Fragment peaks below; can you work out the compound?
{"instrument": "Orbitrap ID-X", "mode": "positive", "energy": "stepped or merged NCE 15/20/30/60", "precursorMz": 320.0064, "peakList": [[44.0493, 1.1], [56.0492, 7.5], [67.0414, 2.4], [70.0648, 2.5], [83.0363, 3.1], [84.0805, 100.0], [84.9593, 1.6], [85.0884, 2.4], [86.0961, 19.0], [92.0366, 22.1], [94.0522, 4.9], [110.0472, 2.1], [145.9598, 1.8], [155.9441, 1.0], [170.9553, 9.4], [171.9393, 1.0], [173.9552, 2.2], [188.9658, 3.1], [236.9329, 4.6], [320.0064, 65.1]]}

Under [M+H]+, neutral M equals 320.0064 - 1.0073 = 318.9991 Da.
Elemental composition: C10H14BrN3O2S, +0.4 ppm, RDBE 5.
With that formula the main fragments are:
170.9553 C5H4BrN2+, loss of C5H11NO2S
92.0366 C5H4N2+, loss of C5H11BrNO2S
86.0961 C5H12N+, loss of C5H3BrN2O2S
84.0805 C5H10N+, loss of C5H5BrN2O2S; tetrahydropyridinium (piperidine type)
56.0492 C3H6N+, loss of C7H9BrN2O2S
Candidate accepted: Nc1ncc(Br)cc1S(=O)(=O)N1CCCCC1, C10H14BrN3O2S.
